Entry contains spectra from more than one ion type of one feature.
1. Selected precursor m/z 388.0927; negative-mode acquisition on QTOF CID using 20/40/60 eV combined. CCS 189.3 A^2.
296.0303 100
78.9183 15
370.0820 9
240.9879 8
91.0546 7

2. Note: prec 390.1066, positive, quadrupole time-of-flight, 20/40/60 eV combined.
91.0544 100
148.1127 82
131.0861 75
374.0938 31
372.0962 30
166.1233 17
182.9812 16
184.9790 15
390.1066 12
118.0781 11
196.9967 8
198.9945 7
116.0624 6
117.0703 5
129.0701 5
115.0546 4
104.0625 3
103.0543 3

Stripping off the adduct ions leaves 389.1000 from 388.0927 as [M-H]-, 389.0993 from 390.1066 as [M+H]+.
- Elemental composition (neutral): C20H24BrNO2
- Top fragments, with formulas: from the [M-H]- precursor, 370.0820 C20H21BrNO-, 296.0303 C13H15BrNO2-, 91.0546 C7H7-, 78.9183 Br-
- Connectivity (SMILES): Cc1cc(CCC(=O)NC(C)C(O)Cc2ccccc2)ccc1Br
